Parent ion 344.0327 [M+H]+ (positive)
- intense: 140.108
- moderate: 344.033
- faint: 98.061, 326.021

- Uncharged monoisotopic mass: 343.0242
- Give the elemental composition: C14H18BrNO2S
- PRECURSOR_FORMULA: C14H19BrNO2S+
- Which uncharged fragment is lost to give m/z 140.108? C6H5BrOS
- Groups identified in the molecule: amide, benzene ring, pyrrolidine, aryl bromide
- Structure, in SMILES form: O=C(CCCS(=O)c1ccc(Br)cc1)N1CCCC1
- Name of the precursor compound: 4-(4-bromobenzenesulfinyl)-1-(pyrrolidin-1-yl)butan-1-one
- Which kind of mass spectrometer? Bruker timsTOF Pro 2
- Energy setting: 20 eV
